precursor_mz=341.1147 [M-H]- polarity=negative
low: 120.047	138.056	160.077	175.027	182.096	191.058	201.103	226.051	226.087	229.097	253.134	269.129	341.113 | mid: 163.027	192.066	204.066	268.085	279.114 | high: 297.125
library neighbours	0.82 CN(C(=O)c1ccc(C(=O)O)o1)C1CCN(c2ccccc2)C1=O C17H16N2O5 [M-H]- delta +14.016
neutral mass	342.1216
formula	C18H18N2O5
fragments	297.125 C17H17N2O3-, 268.085 C15H12N2O3-, 204.066 C11H10NO3-
smiles	C1CC(N(CC)C(=O)c2ccc(C(=O)O)o2)C(=O)N1c1ccccc1
instrument	Bruker timsTOF Pro 2
collision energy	20 eV
ccs	192.7
